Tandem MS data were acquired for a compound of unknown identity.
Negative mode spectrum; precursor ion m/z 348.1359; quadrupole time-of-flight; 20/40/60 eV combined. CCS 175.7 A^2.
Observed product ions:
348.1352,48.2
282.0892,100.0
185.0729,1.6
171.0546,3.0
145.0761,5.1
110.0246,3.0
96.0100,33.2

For [M-H]- the neutral molecule weighs 348.1359 + 1.0073 = 349.1432.
Candidates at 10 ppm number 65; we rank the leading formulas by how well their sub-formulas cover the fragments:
C20H19N3O3 +1.5 ppm, 100%
C17H20FN3O4 -1.7 ppm, 100%
C10H17F2N9O3 +2.7 ppm, 100%
Equal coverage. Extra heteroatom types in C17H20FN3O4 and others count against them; C20H19N3O3 stands (+1.5 ppm, RDBE 13).
Fragments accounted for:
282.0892 C15H12N3O3-, loss of C5H6
145.0761 C9H9N2-, loss of C11H9NO3
96.0100 C4H2NO2-, loss of C16H16N2O
Product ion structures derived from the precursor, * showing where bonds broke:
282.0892 *C1C(=O)N(CC(=O)Nc2ccc3[nH]c(C)cc3c2)C(=O)C1*
145.0761 *Nc1ccc2[nH]c(C)cc2c1
Output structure Cc1cc2cc(NC(=O)CN3C(=O)C4C5C=CC(C5)C4C3=O)ccc2[nH]1, formula C20H19N3O3.
